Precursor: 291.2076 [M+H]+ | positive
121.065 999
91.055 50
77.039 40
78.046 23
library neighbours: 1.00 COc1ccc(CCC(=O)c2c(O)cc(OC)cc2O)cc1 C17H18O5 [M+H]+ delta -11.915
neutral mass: 290.1994
formula: C17H26N2O2
fragments: 121.065 C8H9O+, 91.055 C7H7+, 77.039 C6H5+
diagnostic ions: 121.065 = methoxybenzyl, 91.055 = benzyl/tropylium, 77.039 = phenyl
smiles: COc1ccc(CNCCC(=O)NC2CCCCC2)cc1
instrument: Bruker timsTOF Pro 2
collision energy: 40 eV
ccs: 180.9
